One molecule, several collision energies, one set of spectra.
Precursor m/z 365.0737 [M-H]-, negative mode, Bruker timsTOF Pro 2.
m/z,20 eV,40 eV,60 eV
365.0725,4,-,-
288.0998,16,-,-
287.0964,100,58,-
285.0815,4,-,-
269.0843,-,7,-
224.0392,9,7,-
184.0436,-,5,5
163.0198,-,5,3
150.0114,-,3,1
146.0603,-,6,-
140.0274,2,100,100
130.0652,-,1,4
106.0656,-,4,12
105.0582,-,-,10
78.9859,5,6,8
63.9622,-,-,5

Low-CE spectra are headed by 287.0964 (C16H16ClN2O-); high-CE spectra are headed by 140.0274 (C7H7ClN-).
Question: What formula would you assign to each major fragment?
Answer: 287.0964 C16H16ClN2O-; 140.0274 C7H7ClN-; 106.0656 C7H8N-
Question: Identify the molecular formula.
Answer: C17H19ClN2O3S
Question: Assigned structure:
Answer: Cc1ccc(N(CC(=O)Nc2ccc(Cl)cc2C)S(C)(=O)=O)cc1
Question: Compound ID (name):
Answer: N-(4-chloro-2-methylphenyl)-2-[N-(4-methylphenyl)methanesulfonamido]acetamide
